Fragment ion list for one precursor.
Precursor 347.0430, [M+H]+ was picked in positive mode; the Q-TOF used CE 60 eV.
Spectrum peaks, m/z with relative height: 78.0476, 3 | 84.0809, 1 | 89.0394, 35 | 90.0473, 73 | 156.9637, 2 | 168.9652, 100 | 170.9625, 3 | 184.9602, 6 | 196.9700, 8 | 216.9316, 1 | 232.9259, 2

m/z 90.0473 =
C7H6+
Q: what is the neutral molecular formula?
C13H19BrN2O2S
Which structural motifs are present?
secondary amine; sulfonamide; benzene ring; piperidine; aryl bromide
Annotated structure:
CNC1CCCN(S(=O)(=O)c2ccc(C)cc2Br)C1
Putative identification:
1-(2-bromo-4-methylbenzenesulfonyl)-N-methylpiperidin-3-amine
